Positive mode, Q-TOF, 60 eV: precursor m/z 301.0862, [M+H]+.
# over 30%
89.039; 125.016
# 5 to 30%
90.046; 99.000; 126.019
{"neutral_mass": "300.0778", "precursor_ion": "C15H14ClN4O+", "fragments": "125.016 C7H6Cl+, 89.039 C7H5+", "diagnostic_ions": "125.016 = chlorobenzyl", "formula": "C15H13ClN4O", "rdbe": "11", "groups": "benzene ring; pyrazole; pyrimidine; aryl chloride", "smiles": "C=CCn1cnc2c(cnn2Cc2ccc(Cl)cc2)c1=O", "name": "1-[(4-chlorophenyl)methyl]-5-(prop-2-en-1-yl)-1H,4H,5H-pyrazolo[3,4-d]pyrimidin-4-one"}
